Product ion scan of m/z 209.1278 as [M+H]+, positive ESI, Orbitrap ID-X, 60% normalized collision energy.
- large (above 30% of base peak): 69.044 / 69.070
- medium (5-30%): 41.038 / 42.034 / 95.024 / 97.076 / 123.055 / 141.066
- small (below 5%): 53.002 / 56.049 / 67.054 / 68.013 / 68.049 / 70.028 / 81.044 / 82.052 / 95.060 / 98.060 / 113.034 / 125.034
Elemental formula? C11H16N2O2. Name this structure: 1-cyclopentyl-5-ethyl-1H-pyrazole-4-carboxylic acid. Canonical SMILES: CCc1c(C(=O)O)cnn1C1CCCC1.
